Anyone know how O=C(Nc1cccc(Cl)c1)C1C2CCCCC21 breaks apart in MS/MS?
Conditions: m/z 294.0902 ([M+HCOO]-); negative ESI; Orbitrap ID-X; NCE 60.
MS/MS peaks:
5 to 30%: m/z 248.0838 [C14H15ClNO-]
over 30%: m/z 44.9978 126.0111 [C6H5ClN-]
